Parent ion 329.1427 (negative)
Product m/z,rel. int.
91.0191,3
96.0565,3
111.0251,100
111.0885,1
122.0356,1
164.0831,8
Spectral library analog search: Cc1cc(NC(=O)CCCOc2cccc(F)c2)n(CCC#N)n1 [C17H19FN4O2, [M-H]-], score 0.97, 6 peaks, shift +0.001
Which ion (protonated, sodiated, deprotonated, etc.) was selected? [M-H]-
Formulas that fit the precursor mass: C18H23N2O2P (+0.8 ppm), C17H19FN4O2 (+2.3 ppm), C14H23FN4O2S (-7.9 ppm), C14H29ClFO3P (-8.2 ppm); 52 CHNOPSFCl formulas within 10 ppm
Give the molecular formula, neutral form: C17H19FN4O2
Peak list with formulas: 164.0831 C8H10N3O-; 111.0251 C6H4FO-; 96.0565 C4H6N3-
Moieties: amide, nitrile, benzene ring, pyrazole, aryl fluoride
Which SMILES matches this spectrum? Cc1cc(NC(=O)CCCOc2ccccc2F)n(CCC#N)n1
Which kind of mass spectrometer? Bruker timsTOF Pro 2
Which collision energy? 40 eV
CCS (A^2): 182.8
